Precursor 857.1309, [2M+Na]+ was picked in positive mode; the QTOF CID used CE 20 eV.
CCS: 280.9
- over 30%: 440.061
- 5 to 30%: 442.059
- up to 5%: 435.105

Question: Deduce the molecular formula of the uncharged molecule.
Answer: C20H19NO5S2
